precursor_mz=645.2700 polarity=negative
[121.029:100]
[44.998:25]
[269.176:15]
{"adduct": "[M+HCOO]-", "candidate_formulas": "C23H41N10O5PS (-0.3 ppm), C36H40O8 (-0.9 ppm), C29H45F5O3S2 (-2.1 ppm), C18H45FN8O9S2 (-2.8 ppm), C30H36N10O2S (-4.2 ppm); 275 CHNOPSFCl formulas within 5 ppm", "formula": "C36H40O8", "rdbe": "17", "class": "Prenol lipids / Diterpenoids", "groups": "ester; ketone; benzene ring", "smiles": "CC(=O)OC12CC(C)C(OC(=O)c3ccccc3)C1C=C(C)C(OC(=O)c1ccccc1)CC(=O)C(C)(C)C=CC(C)C2=O", "instrument": "Orbitrap ID-X", "collision_energy": "NCE 60"}
